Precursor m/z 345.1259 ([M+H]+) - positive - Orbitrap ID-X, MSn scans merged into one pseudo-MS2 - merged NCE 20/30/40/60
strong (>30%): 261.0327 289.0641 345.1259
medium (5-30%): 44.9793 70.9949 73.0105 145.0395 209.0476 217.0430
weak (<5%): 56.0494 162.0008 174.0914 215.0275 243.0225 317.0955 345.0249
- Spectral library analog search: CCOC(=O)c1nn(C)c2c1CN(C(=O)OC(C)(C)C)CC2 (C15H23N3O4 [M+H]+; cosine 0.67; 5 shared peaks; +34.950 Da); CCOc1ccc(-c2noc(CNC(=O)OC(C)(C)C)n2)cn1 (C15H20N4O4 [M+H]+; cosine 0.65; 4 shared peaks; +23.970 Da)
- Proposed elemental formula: C18H20N2O3S
- Which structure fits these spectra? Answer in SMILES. CCCCOc1ccc(-c2nc(C)c(C(=O)OCC)s2)cc1C#N
- Library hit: ethyl 2-(4-butoxy-3-cyanophenyl)-4-methylthiazole-5-carboxylate
